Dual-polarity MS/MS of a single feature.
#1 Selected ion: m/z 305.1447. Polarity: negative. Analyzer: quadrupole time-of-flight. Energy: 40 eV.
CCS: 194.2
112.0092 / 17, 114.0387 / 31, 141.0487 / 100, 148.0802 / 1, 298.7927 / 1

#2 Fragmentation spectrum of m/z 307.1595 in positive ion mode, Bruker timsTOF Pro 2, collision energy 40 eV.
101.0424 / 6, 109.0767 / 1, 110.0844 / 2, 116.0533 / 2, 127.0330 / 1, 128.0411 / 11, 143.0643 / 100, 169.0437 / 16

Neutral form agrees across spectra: 306.1520 from 305.1447 as [M-H]-; 306.1522 from 307.1595 as [M+H]+.
FORMULA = C15H22N4OS
FRAGMENTS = from the [M-H]- precursor, 141.0487 C6H9N2S-, 114.0387 C5H8NS-, 112.0092 C4H4N2S-
SMILES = CCc1nc(NC(=O)NCC2CCC(C#N)CC2)sc1C
